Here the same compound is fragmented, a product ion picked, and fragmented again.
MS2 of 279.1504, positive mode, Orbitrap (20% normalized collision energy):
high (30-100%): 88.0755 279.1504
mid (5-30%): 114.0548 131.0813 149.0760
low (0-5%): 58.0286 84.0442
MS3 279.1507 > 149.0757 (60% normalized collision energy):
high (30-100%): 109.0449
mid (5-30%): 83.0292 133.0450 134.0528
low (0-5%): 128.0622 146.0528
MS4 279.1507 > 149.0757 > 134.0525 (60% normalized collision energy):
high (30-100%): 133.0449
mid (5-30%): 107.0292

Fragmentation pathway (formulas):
C15H20FN2O2+ -(C5H10N2O2)-> C10H10F+ -(CH3)-> C9H7F+
ADDUCT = [M+H]+
FORMULA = C15H19FN2O2
SMILES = O=C(NC1CC(c2ccccc2F)C1)N1CC(CO)C1
